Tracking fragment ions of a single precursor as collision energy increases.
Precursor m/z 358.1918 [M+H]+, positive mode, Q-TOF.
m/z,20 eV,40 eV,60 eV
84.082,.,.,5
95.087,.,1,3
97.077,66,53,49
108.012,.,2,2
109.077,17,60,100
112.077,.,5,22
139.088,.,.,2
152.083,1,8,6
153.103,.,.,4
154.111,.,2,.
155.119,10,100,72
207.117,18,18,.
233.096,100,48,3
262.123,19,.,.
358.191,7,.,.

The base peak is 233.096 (C9H17N2O3S+) when the collision energy is low and 109.077 (C6H9N2+) when it is high.
Neutral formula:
C15H27N5O3S
Give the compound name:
N-[(1,5-dimethyl-1H-pyrazol-4-yl)methyl]-2-(2-methanesulfonamidoethyl)piperidine-1-carboxamide
Propose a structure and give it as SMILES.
Cc1c(CNC(=O)N2CCCCC2CCNS(C)(=O)=O)cnn1C
